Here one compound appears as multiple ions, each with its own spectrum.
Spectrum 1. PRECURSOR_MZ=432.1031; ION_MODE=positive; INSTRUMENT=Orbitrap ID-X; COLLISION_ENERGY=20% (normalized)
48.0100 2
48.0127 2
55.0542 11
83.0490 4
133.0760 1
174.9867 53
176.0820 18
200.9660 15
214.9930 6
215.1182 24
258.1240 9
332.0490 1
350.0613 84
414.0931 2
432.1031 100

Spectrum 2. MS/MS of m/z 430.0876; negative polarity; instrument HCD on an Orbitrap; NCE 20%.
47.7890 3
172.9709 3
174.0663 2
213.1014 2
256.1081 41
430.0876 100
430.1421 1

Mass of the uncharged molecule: 431.0958 from 432.1031 as [M+H]+, 431.0949 from 430.0876 as [M-H]-.
1. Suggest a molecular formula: C19H22BrN5O2
2. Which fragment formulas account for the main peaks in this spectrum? from the [M-H]- precursor, 256.1081 C14H14N3O2-
3. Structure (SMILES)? CC(=NNC(=O)c1c(Br)c(C)nn1C)c1cccc(NC(=O)C2CCC2)c1
